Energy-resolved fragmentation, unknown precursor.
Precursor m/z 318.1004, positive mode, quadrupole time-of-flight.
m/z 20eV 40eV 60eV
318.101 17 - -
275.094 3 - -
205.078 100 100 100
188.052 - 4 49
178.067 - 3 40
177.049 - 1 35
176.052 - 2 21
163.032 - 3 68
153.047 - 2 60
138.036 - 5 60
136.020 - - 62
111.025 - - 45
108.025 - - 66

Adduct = [M+H]+
Fragments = 205.078 C11H10FN2O+, 188.052 C11H7FNO+, 178.067 C10H9FNO+, 177.049 C9H6FN2O+, 176.052 C10H7FNO+, 163.032 C8H4FN2O+, 153.047 C7H6FN2O+, 138.036 C7H5FNO+
Formula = C14H12FN5O3
Name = 5-[1-(5-fluoro-1,3-benzoxazol-2-yl)pyrrolidin-2-yl]-1,2,4-oxadiazole-3-carboxamide
Smiles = NC(=O)c1noc(C2CCCN2c2nc3cc(F)ccc3o2)n1
